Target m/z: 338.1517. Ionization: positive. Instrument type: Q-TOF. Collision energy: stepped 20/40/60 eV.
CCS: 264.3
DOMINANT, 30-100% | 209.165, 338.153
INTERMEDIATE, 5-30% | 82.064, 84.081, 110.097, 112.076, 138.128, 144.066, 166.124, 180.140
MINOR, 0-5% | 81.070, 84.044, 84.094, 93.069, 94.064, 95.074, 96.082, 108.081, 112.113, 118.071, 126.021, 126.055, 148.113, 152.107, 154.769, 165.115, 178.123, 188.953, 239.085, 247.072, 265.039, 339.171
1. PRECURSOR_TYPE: [M+Na]+
2. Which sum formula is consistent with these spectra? C14H25N3O3S
3. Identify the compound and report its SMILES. O=S(C)(=O)C1CCN(C(=O)NCC2CCN(C3CC3)C2)C1
4. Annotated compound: N-[(1-cyclopropylpyrrolidin-3-yl)methyl]-3-methanesulfonylpyrrolidine-1-carboxamide
